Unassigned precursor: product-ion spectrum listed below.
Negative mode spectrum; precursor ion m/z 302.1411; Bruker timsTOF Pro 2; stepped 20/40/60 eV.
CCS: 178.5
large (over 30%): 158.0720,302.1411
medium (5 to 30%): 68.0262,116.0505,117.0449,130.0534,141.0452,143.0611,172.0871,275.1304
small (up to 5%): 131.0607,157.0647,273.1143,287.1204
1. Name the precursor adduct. [M-H]-
2. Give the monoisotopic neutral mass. 303.1484
3. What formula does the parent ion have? C18H16N5-
4. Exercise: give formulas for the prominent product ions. 275.1304 C17H15N4-, 158.0720 C9H8N3-, 130.0534 C8H6N2-
5. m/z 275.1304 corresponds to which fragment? C17H15N4-
6. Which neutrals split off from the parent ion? CHN (hydrogen cyanide) to 275.1304
7. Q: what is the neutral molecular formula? C18H17N5
8. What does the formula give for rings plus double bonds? 13
9. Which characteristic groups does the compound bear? aniline nitrogen, nitrile, benzene ring
10. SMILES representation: c1ccc(NCc2ccc(-n3cncn3)c(C)c2)c(C)c1C#N
